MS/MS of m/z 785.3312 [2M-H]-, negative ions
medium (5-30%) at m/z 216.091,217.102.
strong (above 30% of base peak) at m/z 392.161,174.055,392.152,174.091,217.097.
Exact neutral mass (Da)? 393.1689
Give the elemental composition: C22H23N3O4
Annotate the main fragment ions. 392.161 C22H22N3O4-; 217.097 C12H13N2O2-; 174.091 C11H12NO-; 174.055 C10H8NO2-
Which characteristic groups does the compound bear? lactam; urea; benzene ring; furan
What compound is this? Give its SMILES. CC(NC(=O)N(C)C(C)c1cc2ccccc2o1)c1ccc2c(c1)NC(=O)CO2
Name: 3-[1-(1-benzofuran-2-yl)ethyl]-3-methyl-1-[1-(3-oxo-3,4-dihydro-2H-1,4-benzoxazin-6-yl)ethyl]urea
Which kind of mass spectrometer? Bruker timsTOF Pro 2
Energy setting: 60 eV
Collision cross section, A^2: 266.5
